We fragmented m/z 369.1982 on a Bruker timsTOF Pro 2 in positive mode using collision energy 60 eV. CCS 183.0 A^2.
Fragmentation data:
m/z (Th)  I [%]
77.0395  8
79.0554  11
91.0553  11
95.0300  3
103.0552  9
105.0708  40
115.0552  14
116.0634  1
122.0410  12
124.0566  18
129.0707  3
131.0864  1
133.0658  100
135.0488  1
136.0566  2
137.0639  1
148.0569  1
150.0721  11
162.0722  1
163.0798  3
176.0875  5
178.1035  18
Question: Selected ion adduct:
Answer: [M+H]+
Question: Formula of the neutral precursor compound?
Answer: C22H25FN2O2
Question: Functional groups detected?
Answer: amide, aniline nitrogen, benzene ring, piperidine, aryl fluoride
Question: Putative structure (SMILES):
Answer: O=C(CC1OCCc2ccccc21)NC1CCN(c2ccc(F)cc2)CC1
